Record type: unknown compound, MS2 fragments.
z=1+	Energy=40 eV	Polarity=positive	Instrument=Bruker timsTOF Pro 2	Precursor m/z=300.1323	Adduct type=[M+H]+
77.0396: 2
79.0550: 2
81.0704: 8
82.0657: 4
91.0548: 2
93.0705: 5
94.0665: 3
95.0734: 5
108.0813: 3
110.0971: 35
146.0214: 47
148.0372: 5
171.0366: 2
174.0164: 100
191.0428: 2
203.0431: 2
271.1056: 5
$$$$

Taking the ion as [M+H]+, the neutral mass is 300.1323 - 1.0073 = 299.1250 Da.
Within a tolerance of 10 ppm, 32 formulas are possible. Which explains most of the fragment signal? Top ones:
C9H22FN5OS2 +0.1 ppm, 95%
C9H22N3O6P +1.3 ppm, 93%
C14H16F3N3O +1.6 ppm, 99%
C12H13N9O +2.4 ppm, 96%
C8H18FN5O6 +3.0 ppm, 95%
Fragment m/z 171.0366 (C7H5F2N2O+) is derivable from C14H16F3N3O only; C12H13N9O lacks the atoms for it.
Formula C14H16F3N3O matches the most product ion signal (+1.6 ppm, 7 rings plus double bonds).
Formulas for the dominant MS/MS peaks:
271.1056 C13H14F3N2O+, loss of CH3N
174.0164 C7H3F3NO+, loss of C7H14N2
148.0372 C6H5F3N+, loss of C8H12N2O
146.0214 C6H3F3N+, loss of C8H14N2O
110.0971 C7H12N+, loss of C7H5F3N2O
95.0734 C6H9N+, loss of C8H8F3N2O
82.0657 C5H8N+, loss of C9H9F3N2O
81.0704 C6H9+, loss of C8H8F3N3O
Cleaved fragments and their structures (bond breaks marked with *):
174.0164 *C(=O)c1cnccc1C(F)(F)F
148.0372 *c1cnccc1C(F)(F)F
146.0214 *c1cnccc1C(F)(F)F
110.0971 *C1CC12CCNCC2
Hence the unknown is N(C(=O)c1cnccc1C(F)(F)F)C1CC12CCNCC2, corresponding to C14H16F3N3O.
